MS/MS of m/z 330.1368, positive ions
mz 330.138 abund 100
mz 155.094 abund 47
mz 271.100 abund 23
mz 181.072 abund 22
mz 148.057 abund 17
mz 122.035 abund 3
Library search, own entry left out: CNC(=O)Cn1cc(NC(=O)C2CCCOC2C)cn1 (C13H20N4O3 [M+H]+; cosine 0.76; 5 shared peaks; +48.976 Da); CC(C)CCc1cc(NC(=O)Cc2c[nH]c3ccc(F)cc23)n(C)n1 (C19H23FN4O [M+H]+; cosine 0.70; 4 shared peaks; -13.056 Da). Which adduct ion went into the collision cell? [M+H]+. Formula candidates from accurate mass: C16H16FN5O2 (+2.2 ppm), C12H22ClF2N3O3 (-6.8 ppm), C13H22F3NO3S (+6.9 ppm), C9H21FN5O5P (+9.4 ppm); 45 CHNOPSFCl formulas within 10 ppm. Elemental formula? C16H16FN5O2. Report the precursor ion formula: C16H17FN5O2+. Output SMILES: CNC(=O)Cn1cc(NC(=O)Cc2c[nH]c3cc(F)ccc23)cn1. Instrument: Bruker timsTOF Pro 2. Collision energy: 20 eV. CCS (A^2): 183.5.
